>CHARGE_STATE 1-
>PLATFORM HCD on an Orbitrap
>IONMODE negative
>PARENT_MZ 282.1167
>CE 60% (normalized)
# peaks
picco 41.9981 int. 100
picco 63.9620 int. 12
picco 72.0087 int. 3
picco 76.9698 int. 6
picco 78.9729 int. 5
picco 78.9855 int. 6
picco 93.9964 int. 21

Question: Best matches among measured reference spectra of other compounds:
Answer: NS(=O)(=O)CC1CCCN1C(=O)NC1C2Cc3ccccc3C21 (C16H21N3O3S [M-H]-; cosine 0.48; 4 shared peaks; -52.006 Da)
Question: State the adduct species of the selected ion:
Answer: [M-H]-
Question: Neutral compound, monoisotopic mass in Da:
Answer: 283.1242
Question: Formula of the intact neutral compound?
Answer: C14H21NO3S
Question: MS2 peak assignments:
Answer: 93.9964 CH4NO2S-, 63.9620 O2S-, 41.9981 CNO-
Question: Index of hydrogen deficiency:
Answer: 5
Question: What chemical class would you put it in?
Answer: Monoterpenoids
Question: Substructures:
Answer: amide; sulfonamide; benzene ring
Question: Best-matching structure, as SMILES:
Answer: CC(C)Cc1ccc(C(C)C(=O)NS(C)(=O)=O)cc1
Question: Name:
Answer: reparixin
